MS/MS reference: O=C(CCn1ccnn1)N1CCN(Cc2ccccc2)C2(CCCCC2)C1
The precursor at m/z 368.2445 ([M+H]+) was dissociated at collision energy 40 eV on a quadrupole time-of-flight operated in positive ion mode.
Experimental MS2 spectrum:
**Low (<5%)** 93.0708 167.0932 299.2132
**Mid (5-30%)** 95.0862 98.0607 134.0970 166.1234 188.1075 194.1541 209.1657
**High (>30%)** 91.0549 192.1389
CCS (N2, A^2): 183.4
